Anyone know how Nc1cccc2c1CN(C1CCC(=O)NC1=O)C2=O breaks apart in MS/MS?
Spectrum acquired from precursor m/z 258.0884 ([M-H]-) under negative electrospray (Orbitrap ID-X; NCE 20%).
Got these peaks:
peak 145.0401 I=2 (C8H5N2O-)
peak 187.0503 I=3 (C10H7N2O2-)
peak 213.0659 I=24 (C12H9N2O2-)
peak 215.0816 I=3 (C12H11N2O2-)
peak 241.0609 I=15 (C13H9N2O3-)
peak 258.0872 I=100 (C13H12N3O3-)
